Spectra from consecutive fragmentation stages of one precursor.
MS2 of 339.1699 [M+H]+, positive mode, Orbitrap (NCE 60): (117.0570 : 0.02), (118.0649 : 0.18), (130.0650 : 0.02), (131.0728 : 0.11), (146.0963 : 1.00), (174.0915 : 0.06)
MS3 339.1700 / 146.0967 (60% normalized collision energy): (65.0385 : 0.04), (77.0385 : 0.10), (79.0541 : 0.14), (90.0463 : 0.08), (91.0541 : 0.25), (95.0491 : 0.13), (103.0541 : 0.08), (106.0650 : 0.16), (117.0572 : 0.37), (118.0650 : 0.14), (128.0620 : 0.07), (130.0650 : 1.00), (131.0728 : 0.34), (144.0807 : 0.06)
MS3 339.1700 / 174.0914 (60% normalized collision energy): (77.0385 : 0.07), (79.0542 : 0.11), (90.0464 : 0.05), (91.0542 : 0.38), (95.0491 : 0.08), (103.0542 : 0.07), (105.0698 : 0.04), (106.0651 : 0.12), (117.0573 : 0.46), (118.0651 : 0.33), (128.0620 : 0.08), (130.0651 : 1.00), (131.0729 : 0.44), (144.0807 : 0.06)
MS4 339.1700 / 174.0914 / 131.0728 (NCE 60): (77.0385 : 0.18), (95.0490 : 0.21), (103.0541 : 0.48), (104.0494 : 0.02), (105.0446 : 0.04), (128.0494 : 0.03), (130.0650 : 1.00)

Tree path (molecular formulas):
C20H23N2O3+, minus C10H11NO3 gives C10H12N+
C20H23N2O3+, minus C9H11NO2 gives C11H12NO+, minus C2H3O gives C9H9N+
- Formula: C20H22N2O3
- Please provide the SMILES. O=C(CN1C(=O)CCCc2ccccc21)NCCOc1ccccc1
